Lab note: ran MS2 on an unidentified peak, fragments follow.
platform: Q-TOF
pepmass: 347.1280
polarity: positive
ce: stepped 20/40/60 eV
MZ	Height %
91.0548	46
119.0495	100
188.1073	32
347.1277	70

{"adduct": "[M+H]+", "neutral_mass": "346.1197", "precursor_ion": "C17H20ClN4O2+", "fragments": "188.1073 C12H14NO+; 119.0495 C8H7O+; 91.0548 C7H7+", "formula": "C17H19ClN4O2", "rdbe": "10", "groups": "amide, methoxy, aniline nitrogen, benzene ring, piperazine, pyrimidine, aryl chloride", "smiles": "COc1ncc(Cl)c(N2CCN(C(=O)c3ccc(C)cc3)CC2)n1"}
